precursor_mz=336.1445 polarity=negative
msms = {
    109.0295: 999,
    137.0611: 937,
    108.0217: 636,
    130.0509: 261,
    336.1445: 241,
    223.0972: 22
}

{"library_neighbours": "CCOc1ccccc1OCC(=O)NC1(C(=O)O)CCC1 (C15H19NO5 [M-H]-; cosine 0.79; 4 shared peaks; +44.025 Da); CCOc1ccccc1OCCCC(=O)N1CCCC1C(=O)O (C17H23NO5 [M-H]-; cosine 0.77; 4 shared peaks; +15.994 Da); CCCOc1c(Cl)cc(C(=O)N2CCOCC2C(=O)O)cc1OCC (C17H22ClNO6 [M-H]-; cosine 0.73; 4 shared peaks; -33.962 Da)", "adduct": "[M-H]-", "formula": "C17H23NO6", "fragments": "137.0611 C8H9O2-; 109.0295 C6H5O2-; 108.0217 C6H4O2-", "groups": "carboxylic acid, amide, benzene ring, morpholine", "smiles": "C(=O)(O)C1COCCN1C(=O)CCCOc1ccccc1OCC", "instrument": "Bruker timsTOF Pro 2", "collision_energy": "20/40/60 eV combined", "ccs": "182.2"}
